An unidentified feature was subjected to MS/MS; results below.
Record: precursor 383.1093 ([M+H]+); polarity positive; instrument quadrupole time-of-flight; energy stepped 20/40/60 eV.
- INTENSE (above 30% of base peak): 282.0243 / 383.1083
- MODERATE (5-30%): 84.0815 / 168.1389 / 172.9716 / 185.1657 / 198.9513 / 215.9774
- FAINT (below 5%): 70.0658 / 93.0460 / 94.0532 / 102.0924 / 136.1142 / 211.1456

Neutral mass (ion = [M+H]+): 383.1093 - 1.0073 = 382.1020 Da.
Allowing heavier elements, C16H23BrN4O2 fits at +4.1 ppm (RDBE 7).
Annotated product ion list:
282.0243 C11H13BrN3O+, loss of C5H11NO
215.9774 C6H7BrN3O+, loss of C10H17NO
198.9513 C6H4BrN2O+, loss of C10H20N2O
185.1657 C10H21N2O+, loss of C6H3BrN2O
172.9716 C5H6BrN2+, loss of C11H18N2O2
168.1389 C10H18NO+, loss of C6H6BrN3O
84.0815 C5H10N+, loss of C11H14BrN3O2
Note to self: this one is COC1CCN(C2CCCC2NC(=O)Nc2ccncc2Br)C1, C16H23BrN4O2.
